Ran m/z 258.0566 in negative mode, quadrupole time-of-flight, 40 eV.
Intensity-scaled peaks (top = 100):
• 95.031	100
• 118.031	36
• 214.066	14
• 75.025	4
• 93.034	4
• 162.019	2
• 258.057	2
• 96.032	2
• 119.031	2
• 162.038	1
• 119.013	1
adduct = [M-H]-
formula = C14H10FNO3
name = 4-(4-fluorobenzamido)benzoic acid
smiles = c1cc(NC(=O)c2ccc(F)cc2)ccc1C(=O)O
